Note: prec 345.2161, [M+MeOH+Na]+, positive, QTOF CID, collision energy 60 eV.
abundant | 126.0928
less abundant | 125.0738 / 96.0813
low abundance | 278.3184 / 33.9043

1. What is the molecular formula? C17H26N2O2
2. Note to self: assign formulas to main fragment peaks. 126.0928 C7H12NO+, 96.0813 C6H10N+
3. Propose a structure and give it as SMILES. O=C(NC1CC1)C1CCCN(C(=O)C=C2CCCCC2)C1
4. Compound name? 1-(2-cyclohexylideneacetyl)-N-cyclopropylpiperidine-3-carboxamide
